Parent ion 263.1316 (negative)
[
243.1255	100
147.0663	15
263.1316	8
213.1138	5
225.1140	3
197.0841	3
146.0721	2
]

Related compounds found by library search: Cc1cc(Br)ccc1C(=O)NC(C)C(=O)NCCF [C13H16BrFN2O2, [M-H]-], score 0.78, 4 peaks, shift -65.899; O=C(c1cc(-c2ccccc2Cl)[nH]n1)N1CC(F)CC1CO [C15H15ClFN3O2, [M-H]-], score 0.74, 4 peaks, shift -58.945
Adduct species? [M-H]-
Candidate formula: C13H17FN4O
Identify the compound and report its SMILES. Cc1nnc(N2CCCC(F)(CO)C2)c(C#N)c1C
MS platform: Bruker timsTOF Pro 2
CE: 20/40/60 eV combined
Collision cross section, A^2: 158.5
